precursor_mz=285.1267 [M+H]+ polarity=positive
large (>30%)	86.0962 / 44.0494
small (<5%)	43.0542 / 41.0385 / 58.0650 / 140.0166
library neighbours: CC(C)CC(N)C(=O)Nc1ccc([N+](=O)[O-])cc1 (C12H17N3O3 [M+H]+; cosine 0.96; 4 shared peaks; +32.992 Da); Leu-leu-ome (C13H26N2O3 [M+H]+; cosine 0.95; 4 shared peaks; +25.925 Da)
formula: C13H20N2O3S
fragments: 86.0962 C5H12N+; 44.0494 C2H6N+; 43.0542 C3H7+; 41.0385 C3H5+
class: Thiophenes / Thiophene carboxylic acids and derivatives
smiles: c1(C(=O)OC)scc(C)c1NC(=O)C(C)NCCC
name: Articaine
instrument: Orbitrap ID-X
collision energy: NCE 60%
